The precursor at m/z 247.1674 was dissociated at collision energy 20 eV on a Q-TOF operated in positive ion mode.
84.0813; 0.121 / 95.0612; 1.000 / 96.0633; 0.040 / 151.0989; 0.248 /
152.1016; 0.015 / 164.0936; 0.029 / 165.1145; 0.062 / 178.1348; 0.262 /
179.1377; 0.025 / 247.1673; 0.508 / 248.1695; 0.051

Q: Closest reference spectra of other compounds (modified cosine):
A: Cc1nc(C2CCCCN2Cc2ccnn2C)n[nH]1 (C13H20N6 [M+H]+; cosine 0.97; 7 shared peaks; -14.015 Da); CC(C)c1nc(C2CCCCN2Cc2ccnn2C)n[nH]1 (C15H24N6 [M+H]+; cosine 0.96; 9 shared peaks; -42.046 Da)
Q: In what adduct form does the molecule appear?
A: [M+H]+
Q: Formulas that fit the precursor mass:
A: C14H21F3 (+2.4 ppm), C12H18N6 (+3.4 ppm), C11H23ClN4 (-4.1 ppm), C16H22O2 (-7.5 ppm), C11H22N2O4 (+8.8 ppm); 6 CHNOPSFCl formulas within 10 ppm
Q: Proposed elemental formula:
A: C12H18N6
Q: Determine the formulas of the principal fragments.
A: 178.1348 C10H16N3+; 165.1145 C8H13N4+; 151.0989 C7H11N4+; 95.0612 C5H7N2+; 84.0813 C5H10N+
Q: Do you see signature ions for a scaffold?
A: 84.0813 = tetrahydropyridinium (piperidine type)
Q: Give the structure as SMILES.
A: Cn1nccc1CN1CCCCC1c1nc[nH]n1
Q: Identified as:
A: 1-[(1-methyl-1H-pyrazol-5-yl)methyl]-2-(1H-1,2,4-triazol-3-yl)piperidine
